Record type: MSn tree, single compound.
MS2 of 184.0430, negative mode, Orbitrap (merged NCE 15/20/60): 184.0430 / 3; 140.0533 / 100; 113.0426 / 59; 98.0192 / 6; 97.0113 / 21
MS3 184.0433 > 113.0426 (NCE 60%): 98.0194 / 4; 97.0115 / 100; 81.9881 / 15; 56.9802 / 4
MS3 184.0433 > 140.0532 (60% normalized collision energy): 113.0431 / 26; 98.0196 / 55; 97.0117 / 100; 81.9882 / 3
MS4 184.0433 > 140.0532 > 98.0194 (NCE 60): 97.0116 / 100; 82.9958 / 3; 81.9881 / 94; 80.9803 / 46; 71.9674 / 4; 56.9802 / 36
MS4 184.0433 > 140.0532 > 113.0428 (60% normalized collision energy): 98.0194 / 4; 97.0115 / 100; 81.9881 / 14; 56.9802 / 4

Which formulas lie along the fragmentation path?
C8H10NO2S- -(CO2)-> C7H10NS- -(C2H4N)-> C5H6S-
C8H10NO2S- -(CO2)-> C7H10NS- -(CHN)-> C6H9S-
Adduct	[M-H]-
Formula	C8H11NO2S
Smiles	CC(C)(C)c1ncsc1C(=O)O
